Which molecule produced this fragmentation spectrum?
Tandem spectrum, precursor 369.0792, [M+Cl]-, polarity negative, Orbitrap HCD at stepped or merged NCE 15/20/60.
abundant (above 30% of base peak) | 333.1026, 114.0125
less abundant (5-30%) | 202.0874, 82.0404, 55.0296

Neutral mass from [M+Cl]-: 369.0792 - 34.9694 = 334.1098 Da.
Within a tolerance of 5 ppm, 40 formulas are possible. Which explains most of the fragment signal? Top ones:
C15H18N4O3S -0.5 ppm, 100%
C10H19ClN8OS +2.1 ppm, 100%
C10H13F3N8O2 -4.7 ppm, 100%
Fragments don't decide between C15H18N4O3S and C10H13F3N8O2 here. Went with C15H18N4O3S (-0.5 ppm, RDBE 9).
How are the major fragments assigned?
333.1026 C15H17N4O3S-, loss of hydrogen chloride (ClH)
202.0874 C12H12NO2-, loss of C3H6ClN3OS
114.0125 C3H4N3S-, loss of C12H14ClNO3
82.0404 C3H4N3-, loss of C12H14ClNO3S
Proposed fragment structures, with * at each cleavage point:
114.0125 *Sc1nncn1C
82.0404 *c1nncn1C
Annotation: CC(C)OC(=O)c1cccc(NC(=O)CSc2nncn2C)c1, C15H18N4O3S
